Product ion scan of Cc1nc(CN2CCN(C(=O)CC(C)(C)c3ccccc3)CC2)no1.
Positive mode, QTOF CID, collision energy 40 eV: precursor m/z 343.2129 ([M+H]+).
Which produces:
Ion m/z	rel_int %	Annotation
70.0662	2.3	C4H8N+
84.0685	3.0	C4H8N2+
91.0550	31.8
97.0767	3.3	C5H9N2+
99.0921	98.3	C5H11N2+
119.0861	100.0	C9H11+
183.1248	11.6	C8H15N4O+
259.1813	2.0	C16H23N2O+
CCS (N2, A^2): 181.5
